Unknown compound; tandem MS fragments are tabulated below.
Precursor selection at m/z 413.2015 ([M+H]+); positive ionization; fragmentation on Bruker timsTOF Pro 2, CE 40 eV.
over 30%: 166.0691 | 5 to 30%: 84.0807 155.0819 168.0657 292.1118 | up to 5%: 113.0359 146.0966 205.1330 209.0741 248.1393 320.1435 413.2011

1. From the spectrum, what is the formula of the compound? C22H28N4O2S
2. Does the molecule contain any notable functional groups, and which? lactam, urea, benzene ring, thiazole
3. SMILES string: C1CC(N(C)C(=O)NCCc2nc3c(s2)CCCC3)C(=O)N(c2ccccc2)C1
